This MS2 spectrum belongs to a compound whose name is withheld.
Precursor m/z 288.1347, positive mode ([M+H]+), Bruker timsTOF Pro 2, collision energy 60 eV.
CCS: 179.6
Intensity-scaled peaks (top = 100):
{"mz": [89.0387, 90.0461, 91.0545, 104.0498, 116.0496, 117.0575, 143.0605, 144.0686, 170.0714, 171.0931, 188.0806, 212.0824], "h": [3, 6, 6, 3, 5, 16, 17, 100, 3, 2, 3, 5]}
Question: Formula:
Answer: C15H17N3O3
Question: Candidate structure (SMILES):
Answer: CC(C)C(NC(=O)c1ccc(-n2ccnc2)cc1)C(=O)O
